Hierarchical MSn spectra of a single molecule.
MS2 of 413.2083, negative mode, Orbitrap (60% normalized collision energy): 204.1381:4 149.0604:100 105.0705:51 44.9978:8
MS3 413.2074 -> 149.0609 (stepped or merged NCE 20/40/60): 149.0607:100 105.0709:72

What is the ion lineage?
C23H29N2O5- -(C14H20N2O3)-> C9H9O2-
Question: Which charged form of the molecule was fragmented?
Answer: [M+HCOO]-
Question: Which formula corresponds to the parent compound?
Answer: C22H28N2O3
Question: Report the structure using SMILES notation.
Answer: COc1cccc(C(=O)NN(C(=O)c2cc(C)cc(C)c2)C(C)(C)C)c1C
Question: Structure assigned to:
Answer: Methoxyfenozide
